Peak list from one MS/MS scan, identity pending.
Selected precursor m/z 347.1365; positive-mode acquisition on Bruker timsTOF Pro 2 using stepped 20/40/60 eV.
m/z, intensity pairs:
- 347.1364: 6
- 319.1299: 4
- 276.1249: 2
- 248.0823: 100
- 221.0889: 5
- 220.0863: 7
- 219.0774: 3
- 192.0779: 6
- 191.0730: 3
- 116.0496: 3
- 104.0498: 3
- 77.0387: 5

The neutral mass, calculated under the [M+H]+ assumption, is 347.1365 - 1.0073 = 346.1292 Da.
Neutral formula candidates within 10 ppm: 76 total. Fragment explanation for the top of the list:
C17H14N8O +0.5 ppm, 93%
C15H23ClN2O5 -0.9 ppm, 92%
C14H15FN8O2 -2.8 ppm, 93%
Candidate C17H14N8O preferred (+0.5 ppm, RDBE 15); candidates such as C14H15FN8O2 achieve the same coverage only with more heteroatom kinds.
How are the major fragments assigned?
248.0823 C15H10N3O+, loss of C2H5N5
220.0863 C14H10N3+, loss of C3H5N5O
77.0387 C6H5+, loss of C11H10N8O; phenyl
Compound: 1-phenyl-3-(pyridin-3-yl)-N-[(1H-1,2,3,4-tetrazol-5-yl)methyl]-1H-pyrazole-4-carboxamide. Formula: C17H14N8O. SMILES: n1n[nH]c(CNC(=O)c2cn(-c3ccccc3)nc2-c2cccnc2)n1.
